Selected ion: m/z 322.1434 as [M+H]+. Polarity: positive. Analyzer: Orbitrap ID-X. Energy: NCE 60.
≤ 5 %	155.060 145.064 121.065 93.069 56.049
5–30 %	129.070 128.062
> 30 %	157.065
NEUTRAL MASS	321.1365
PRECURSOR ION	C20H20NO3+
FRAGMENTS	157.065 C11H9O+, 129.070 C10H9+, 128.062 C10H8+
FORMULA	C20H19NO3
RDBE	12
GROUPS	amide; benzene ring; furan
SMILES	CC(Oc1ccccc1)C(=O)NCc1ccc(-c2ccoc2)cc1
NAME	N-(4-(furan-3-yl)benzyl)-2-phenoxypropanamide
